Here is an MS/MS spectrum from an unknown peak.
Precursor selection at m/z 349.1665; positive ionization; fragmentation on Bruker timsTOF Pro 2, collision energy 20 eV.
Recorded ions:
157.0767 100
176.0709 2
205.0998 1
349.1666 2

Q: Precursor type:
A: [M+H]+
Q: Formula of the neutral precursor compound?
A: C20H20N4O2
Q: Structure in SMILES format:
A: O=C(NCc1ccc(-n2cccn2)cc1)c1cc2c([nH]c1=O)CCCC2
